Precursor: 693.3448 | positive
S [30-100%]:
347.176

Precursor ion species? [2M+H]+. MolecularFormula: C22H22N2O2. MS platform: Bruker timsTOF Pro 2. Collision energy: 20 eV. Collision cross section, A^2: 279.3.
